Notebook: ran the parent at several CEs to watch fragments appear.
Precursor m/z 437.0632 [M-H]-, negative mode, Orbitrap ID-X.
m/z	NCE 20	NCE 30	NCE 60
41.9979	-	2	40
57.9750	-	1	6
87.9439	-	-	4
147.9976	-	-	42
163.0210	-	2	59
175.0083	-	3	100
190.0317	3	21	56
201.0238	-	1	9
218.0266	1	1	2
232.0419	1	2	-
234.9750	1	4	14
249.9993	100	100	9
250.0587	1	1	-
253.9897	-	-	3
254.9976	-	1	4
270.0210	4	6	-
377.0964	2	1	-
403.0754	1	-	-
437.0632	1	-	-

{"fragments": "249.9993 C11H8NO2S2-, 234.9750 C10H5NO2S2-, 190.0317 C10H8NOS-, 163.0210 C9H7OS-, 41.9979 CNO-", "formula": "C22H18N2O4S2", "smiles": "COc1ccc(C2c3sc(=O)[nH]c3SC3C(=O)N(c4ccc(C)cc4)C(=O)C32)cc1"}
